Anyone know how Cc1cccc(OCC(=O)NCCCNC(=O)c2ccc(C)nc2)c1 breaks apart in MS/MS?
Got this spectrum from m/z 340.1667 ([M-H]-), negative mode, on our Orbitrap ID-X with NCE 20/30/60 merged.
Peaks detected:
Peak m/z	INTENSITY	label
282.161	100	C17H20N3O-
107.050	45	C7H7O-
340.167	25	C19H22N3O3-
92.050	23	C6H6N-
132.082	20	C9H10N-
41.998	18	CNO-
136.040	15
106.066	10	C7H8N-
